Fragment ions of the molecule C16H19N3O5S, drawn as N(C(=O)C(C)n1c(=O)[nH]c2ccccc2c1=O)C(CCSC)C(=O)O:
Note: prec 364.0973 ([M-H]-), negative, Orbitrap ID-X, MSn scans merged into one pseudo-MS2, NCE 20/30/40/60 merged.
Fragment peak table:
46.9957;1.00,214.0611;0.75,171.0555;0.70,148.0426;0.70,144.0449;0.55,215.0446;0.36,160.0510;0.20,156.0323;0.18,199.0379;0.17,254.0921;0.11,41.9982;0.10,144.0324;0.09,116.0502;0.09,116.0376;0.07,302.0948;0.07,117.0454;0.06
